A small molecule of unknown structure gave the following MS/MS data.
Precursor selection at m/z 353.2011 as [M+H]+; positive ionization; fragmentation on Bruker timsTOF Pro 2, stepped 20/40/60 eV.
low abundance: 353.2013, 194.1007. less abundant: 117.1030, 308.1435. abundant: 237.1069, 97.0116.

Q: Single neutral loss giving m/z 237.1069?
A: C5H12N2O
Q: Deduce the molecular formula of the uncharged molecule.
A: C17H28N4O2S
Q: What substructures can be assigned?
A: amide, tertiary amine, urea, piperidine, thiophene
Q: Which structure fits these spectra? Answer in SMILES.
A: CC(NC(=O)NCC1CCN(Cc2cccs2)CC1)C(=O)N(C)C
